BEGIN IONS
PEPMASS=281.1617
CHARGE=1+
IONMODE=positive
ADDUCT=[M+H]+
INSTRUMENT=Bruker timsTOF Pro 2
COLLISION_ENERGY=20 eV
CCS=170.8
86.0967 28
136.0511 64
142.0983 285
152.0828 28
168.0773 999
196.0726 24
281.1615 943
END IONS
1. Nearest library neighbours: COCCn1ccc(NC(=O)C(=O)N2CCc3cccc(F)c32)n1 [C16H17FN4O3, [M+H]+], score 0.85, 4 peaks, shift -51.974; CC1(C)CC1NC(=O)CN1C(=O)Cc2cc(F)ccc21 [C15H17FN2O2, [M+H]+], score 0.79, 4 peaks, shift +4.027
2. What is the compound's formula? C13H20N4O3
3. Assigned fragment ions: 168.0773 C7H10N3O2+; 142.0983 C6H12N3O+; 136.0511 C6H6N3O+
4. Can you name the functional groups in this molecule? amide, methoxy, pyrazole
5. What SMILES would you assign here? COCCn1ccc(NC(=O)C(=O)NCC2CCC2)n1
